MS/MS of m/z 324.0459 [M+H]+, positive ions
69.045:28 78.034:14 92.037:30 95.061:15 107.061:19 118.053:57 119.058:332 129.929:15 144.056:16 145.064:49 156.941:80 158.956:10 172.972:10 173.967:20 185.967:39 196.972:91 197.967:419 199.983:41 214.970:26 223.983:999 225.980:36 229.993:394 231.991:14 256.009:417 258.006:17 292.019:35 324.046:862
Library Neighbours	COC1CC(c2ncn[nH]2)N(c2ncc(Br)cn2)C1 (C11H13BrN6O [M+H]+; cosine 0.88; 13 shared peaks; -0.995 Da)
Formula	C12H14BrN5O
Fragments	256.009 C9H11BrN3O+, 229.993 C7H9BrN3O+, 223.983 C8H7BrN3+, 197.967 C6H5BrN3+, 196.972 C7H6BrN2+
Rdbe	8
Smiles	COC1CC(c2ncc[nH]2)N(c2ncc(Br)cn2)C1
Name	5-bromo-2-[(4R)-2-(1H-imidazol-2-yl)-4-methoxypyrrolidin-1-yl]pyrimidine
Instrument	Bruker timsTOF Pro 2
Collision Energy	stepped 20/40/60 eV
Ccs	163.4
